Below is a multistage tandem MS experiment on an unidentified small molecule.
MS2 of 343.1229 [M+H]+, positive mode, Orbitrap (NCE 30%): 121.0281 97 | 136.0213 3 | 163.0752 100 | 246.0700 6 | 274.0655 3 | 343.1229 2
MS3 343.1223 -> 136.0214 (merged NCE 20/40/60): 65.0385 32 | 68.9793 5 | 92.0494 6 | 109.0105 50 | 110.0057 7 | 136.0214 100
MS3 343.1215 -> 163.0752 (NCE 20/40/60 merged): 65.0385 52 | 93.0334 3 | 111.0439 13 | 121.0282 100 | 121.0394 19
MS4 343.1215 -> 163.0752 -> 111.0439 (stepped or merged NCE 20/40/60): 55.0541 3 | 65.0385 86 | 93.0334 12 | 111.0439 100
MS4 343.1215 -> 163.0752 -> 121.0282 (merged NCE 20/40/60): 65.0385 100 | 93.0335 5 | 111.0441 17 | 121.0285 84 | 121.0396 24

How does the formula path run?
C17H19N4O2S+ -(C7H8N4S)-> C10H11O2+ -(C4H4)-> C6H7O2+
C17H19N4O2S+ -(C7H8N4S)-> C10H11O2+ -(C3H6)-> C7H5O2+
1. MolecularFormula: C17H18N4O2S
2. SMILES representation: CC(C)Oc1ccc(C(=O)NCc2cn(-c3ccsc3)nn2)cc1
